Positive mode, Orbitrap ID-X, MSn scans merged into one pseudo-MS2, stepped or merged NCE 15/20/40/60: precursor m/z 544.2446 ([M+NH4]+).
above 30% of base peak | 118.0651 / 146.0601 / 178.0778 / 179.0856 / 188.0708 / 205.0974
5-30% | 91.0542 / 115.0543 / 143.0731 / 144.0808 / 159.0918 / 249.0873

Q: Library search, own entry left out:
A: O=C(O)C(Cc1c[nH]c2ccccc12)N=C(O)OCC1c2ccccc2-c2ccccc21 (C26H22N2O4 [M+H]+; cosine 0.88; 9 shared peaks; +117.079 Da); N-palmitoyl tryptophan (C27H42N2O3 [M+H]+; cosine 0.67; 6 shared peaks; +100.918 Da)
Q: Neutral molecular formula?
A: C31H30N2O6
Q: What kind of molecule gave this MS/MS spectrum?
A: Fluorenes
Q: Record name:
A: Fmoc-D-Trp(Boc)-OH
Q: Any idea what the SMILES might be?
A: CC(C)(C)OC(=O)n1cc(CC(NC(=O)OCC2c3ccccc3-c3ccccc32)C(=O)O)c2ccccc21
